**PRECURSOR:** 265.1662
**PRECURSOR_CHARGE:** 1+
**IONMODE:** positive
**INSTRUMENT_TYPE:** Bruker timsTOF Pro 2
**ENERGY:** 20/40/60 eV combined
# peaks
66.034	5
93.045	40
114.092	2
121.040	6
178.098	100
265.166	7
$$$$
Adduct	[M+H]+
Candidate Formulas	C13H20N4O2 (+1.1 ppm), C13H28OS2 (+2.9 ppm), C10H21FN4O3 (-3.2 ppm); 7 CHNOPSFCl formulas within 10 ppm
Formula	C13H20N4O2
Fragments	178.098 C9H12N3O+; 121.040 C6H5N2O+; 93.045 C5H5N2+
Neutral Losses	C4H9NO (morpholine) to 178.098
Smiles	N1(CCN(C)C(=O)c2cnc(C)cn2)CCOCC1
Name	N,5-dimethyl-N-[2-(morpholin-4-yl)ethyl]pyrazine-2-carboxamide
